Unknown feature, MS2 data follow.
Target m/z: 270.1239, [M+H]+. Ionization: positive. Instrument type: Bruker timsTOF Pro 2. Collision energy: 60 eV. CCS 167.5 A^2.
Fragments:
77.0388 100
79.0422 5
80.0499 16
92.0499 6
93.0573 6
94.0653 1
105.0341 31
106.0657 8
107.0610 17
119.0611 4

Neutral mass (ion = [M+H]+): 270.1239 - 1.0073 = 269.1166 Da.
The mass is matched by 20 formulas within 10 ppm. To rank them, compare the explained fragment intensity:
C15H15N3O2 +0.7 ppm, 100%
C8H15N9S -1.8 ppm, 100%
C10H16ClN7 +3.9 ppm, 100%
In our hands C15H15N3O2 and C8H15N9S covered the product ions equally; we went with C15H15N3O2 (+0.7 ppm, RDBE 10).
Interpretation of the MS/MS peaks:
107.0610 C6H7N2+, loss of C9H9NO2
106.0657 C7H8N+, loss of C8H8N2O2
105.0341 C7H5O+, loss of C8H11N3O; benzoyl
80.0499 C5H6N+, loss of C10H10N2O2
77.0388 C6H5+, loss of C9H11N3O2; phenyl
Cleavage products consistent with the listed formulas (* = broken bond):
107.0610 *NCc1ccncc1
105.0341 *C(=O)c1ccccc1
80.0499 *c1ccncc1
77.0388 *c1ccccc1
Compound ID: 2-(phenylformamido)-N-[(pyridin-4-yl)methyl]acetamide; molecular formula C15H15N3O2; SMILES O=C(CNC(=O)c1ccccc1)NCc1ccncc1
